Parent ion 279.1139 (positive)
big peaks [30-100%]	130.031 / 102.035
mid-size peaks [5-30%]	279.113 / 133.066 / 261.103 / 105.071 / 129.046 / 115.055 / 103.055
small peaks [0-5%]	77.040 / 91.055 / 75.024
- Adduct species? [M+H]+
- Monoisotopic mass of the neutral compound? 278.1055
- Formula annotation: C17H14N2O2
- Note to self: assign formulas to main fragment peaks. 133.066 C9H9O+, 130.031 C8H4NO+, 102.035 C7H4N+
- The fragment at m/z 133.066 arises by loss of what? C8H6N2O
- Propose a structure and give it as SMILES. C1OCC1(NC(=O)c1ccc(C#N)cc1)c1ccccc1
- Which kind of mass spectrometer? Bruker timsTOF Pro 2
- Which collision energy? stepped 20/40/60 eV
- CCS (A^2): 169.0
